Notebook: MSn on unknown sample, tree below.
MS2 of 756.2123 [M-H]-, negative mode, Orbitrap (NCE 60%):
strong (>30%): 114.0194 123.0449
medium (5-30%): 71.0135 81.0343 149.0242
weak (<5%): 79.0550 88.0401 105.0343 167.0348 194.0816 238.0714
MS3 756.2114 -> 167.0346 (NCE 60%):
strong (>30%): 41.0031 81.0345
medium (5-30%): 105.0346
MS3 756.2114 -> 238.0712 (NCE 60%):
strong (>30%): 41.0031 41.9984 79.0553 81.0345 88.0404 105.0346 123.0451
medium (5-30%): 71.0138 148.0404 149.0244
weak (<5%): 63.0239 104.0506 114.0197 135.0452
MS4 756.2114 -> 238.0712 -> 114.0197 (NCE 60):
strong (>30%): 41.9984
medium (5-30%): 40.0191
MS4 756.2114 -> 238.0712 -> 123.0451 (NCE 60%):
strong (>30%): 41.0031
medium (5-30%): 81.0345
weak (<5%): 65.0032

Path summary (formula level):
C36H38NO17- -(C28H31NO13)-> C8H7O4-
C36H38NO17- -(C25H26O12)-> C11H12NO5- -(C7H8O2)-> C4H4NO3-
C36H38NO17- -(C25H26O12)-> C11H12NO5- -(C4H5NO3)-> C7H7O2-
Predicted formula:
C36H39NO17
Can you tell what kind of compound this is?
Tannins / Hydrolyzable tannins
So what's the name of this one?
Amidepsine I
Which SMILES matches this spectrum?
COc1cc(C)c(C(=O)Oc2cc(C)c(C(=O)Oc3cc(C)c(C(=O)NC(C)C(=O)O)c(O)c3)c(OC3OC(CO)C(O)C(O)C3OC(C)=O)c2)c(O)c1
